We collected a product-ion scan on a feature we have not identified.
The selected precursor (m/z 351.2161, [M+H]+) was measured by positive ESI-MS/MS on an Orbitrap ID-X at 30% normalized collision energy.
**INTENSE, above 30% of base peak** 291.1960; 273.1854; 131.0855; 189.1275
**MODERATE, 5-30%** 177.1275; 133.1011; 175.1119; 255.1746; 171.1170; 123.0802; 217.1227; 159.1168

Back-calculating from [M+H]+, 351.2161 - 1.0073 yields a neutral mass of 350.2088 Da.
Even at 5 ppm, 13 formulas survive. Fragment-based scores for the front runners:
C20H30O5 -1.4 ppm, 94%
C14H31N4O4P +1.5 ppm, 49%
C21H31FOS +2.5 ppm, 57%
C13H27FN6O4 +3.0 ppm, 54%
C13H30N6O3S -3.4 ppm, 54%
A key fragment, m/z 291.1960, matches C18H27O3+ derived from C20H30O5 and has no counterpart in C21H31FOS.
C20H30O5 is favoured by the fragmentation data (-1.4 ppm; RDBE 6).
Fragment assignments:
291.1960 C18H27O3+, loss of acetic acid (C2H4O2)
273.1854 C18H25O2+, loss of C2H6O3
189.1275 C13H17O+, loss of C7H14O4
177.1275 C12H17O+, loss of C8H14O4
131.0855 C10H11+, loss of C10H20O5
Parts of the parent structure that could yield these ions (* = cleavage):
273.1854 *C(=O)CCC(*)CCCCC1=C(CC=CCC)C(=O)CC1
189.1275 *CCCC1=C(CC=CCC)C(=O)CC1
177.1275 *CCC1=C(CC=CCC)C(=O)CC1
Is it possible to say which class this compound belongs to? Lipids and lipid-like molecules > Fatty Acyls > Fatty acids and conjugates
Result: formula C20H30O5, SMILES CCC=CCC1=C(CCCCC(CCC(=O)O)OC(C)=O)CCC1=O
